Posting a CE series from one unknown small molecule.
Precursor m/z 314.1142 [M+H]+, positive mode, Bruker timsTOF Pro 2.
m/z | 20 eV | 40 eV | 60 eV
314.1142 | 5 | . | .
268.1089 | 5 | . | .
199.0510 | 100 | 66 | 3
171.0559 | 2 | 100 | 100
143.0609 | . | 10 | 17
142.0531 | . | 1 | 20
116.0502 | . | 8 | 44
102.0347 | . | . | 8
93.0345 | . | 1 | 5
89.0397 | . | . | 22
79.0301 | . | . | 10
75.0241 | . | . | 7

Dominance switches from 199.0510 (C11H7N2O2+) to 171.0559 (C10H7N2O+) across the collision energy range.
1. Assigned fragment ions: 199.0510 C11H7N2O2+; 171.0559 C10H7N2O+; 143.0609 C9H7N2+; 142.0531 C9H6N2+; 116.0502 C8H6N+; 89.0397 C7H5+; 79.0301 C4H3N2+
2. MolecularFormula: C16H15N3O4
3. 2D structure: O=C(O)C1CCCN1C(=O)c1cccc(Oc2cnccn2)c1
